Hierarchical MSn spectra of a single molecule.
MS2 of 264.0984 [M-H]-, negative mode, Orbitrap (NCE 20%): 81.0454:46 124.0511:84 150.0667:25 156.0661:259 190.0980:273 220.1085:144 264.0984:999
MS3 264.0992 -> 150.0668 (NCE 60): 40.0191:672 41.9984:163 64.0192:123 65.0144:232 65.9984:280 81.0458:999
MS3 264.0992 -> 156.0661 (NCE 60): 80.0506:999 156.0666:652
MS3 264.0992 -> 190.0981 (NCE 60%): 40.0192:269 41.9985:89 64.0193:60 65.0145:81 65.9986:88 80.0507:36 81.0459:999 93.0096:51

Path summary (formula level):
C12H14N3O4- -(C5H6O3)-> C7H8N3O-
C12H14N3O4- -(C5H4N2O)-> C7H10NO3-
C12H14N3O4- -(C2H2O3)-> C10H12N3O-
Based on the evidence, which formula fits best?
C12H15N3O4
Tentative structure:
Cc1[nH]ncc1C(=O)N1CC2COCC2(C(=O)O)C1
